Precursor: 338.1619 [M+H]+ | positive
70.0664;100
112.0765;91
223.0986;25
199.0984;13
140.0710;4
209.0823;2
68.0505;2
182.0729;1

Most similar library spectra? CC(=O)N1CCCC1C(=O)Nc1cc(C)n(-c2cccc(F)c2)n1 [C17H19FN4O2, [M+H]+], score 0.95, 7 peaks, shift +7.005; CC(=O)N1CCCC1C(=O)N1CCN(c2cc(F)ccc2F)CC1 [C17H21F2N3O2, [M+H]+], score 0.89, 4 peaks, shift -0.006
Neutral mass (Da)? 337.1539
What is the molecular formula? C18H19N5O2
Top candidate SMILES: CC(=O)N1CCCC1C(=O)Nc1cc(C)n(-c2cccc(C#N)c2)n1
Instrument: Bruker timsTOF Pro 2
Collision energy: 40 eV
CCS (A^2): 188.8
